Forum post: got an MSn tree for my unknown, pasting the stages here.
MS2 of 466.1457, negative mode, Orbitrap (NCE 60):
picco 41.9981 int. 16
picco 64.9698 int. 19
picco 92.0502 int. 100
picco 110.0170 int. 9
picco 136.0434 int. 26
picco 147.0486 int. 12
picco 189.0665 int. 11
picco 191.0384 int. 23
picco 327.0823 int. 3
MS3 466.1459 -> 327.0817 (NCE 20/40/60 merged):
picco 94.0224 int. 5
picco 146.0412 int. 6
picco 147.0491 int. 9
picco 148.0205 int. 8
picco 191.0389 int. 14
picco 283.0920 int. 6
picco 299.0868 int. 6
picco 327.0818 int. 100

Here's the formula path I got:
C21H25FN3O6S- -(C7H9NO2)-> C14H16FN2O4S-
Q: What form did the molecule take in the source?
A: [M+HCOO]-
Q: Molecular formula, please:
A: C20H24FN3O4S
Q: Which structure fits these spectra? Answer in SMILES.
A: CCN(CC)S(=O)(=O)c1cc(C(=O)NC(C)C(=O)Nc2ccccc2)ccc1F
